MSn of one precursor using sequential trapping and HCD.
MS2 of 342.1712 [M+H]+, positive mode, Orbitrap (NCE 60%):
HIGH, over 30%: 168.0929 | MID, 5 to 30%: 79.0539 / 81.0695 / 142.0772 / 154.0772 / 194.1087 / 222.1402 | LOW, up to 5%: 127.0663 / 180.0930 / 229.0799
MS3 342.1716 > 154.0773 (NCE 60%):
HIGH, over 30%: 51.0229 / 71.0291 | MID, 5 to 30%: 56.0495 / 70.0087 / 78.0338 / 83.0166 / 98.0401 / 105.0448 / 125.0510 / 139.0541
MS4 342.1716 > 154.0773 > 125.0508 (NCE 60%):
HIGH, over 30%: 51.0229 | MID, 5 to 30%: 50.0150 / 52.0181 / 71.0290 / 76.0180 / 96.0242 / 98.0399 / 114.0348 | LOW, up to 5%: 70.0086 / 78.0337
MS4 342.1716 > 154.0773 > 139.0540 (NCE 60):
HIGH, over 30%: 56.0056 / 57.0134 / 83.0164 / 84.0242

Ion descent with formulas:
C18H21FN5O+ -(C11H12N2O)-> C7H9FN3+ -(CH3N)-> C6H6FN2+
C18H21FN5O+ -(C11H12N2O)-> C7H9FN3+ -(CH3)-> C6H6FN3+
Question: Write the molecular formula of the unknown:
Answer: C18H20FN5O
Question: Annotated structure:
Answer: CCc1ncnc(N2CCCC(COc3cc(C#N)ccn3)C2)c1F
